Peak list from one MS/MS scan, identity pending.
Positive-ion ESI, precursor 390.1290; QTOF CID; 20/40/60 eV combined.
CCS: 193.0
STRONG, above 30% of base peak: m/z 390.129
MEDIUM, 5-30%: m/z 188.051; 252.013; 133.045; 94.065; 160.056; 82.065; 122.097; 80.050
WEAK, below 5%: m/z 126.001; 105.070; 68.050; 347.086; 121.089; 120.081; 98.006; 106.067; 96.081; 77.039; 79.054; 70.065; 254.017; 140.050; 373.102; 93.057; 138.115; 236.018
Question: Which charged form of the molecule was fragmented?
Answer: [M+H]+
Question: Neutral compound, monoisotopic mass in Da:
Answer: 389.1209
Question: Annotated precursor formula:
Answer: C19H21FN3O3S+
Question: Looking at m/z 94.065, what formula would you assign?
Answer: C6H8N+
Question: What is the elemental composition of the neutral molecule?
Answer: C19H20FN3O3S
Question: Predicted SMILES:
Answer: O=S(=O)(NC12CC3CCC(N3)C1C2)c1cccnc1Oc1ccc(F)cc1
